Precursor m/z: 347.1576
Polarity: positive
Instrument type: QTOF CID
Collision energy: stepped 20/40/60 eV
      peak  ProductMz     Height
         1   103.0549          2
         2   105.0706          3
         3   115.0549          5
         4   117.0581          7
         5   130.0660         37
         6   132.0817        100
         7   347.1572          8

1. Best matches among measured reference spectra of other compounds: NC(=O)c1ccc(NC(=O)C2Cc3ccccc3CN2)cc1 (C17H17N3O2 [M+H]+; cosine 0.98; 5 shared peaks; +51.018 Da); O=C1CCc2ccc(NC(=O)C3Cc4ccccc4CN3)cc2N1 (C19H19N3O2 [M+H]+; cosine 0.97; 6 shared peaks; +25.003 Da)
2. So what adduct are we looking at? [M+H]+
3. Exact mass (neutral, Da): 346.1493
4. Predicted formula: C19H20F2N2O2
5. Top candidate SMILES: Cc1ccc(NC(=O)C2Cc3ccccc3CN2)cc1OCC(F)F
